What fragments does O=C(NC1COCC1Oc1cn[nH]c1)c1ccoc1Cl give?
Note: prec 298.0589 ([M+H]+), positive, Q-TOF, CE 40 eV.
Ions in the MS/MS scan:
m/z = 72.9853 86.9641 100.9800 107.0617 128.9746 146.0009 198.0322
Height = 3 7 3 4 100 2 11
label = [C3H2Cl+] - [C4H2ClO+] - [C5H2ClO2+] [C5H5ClNO2+] [C9H9ClNO2+]
Collision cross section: 157.1
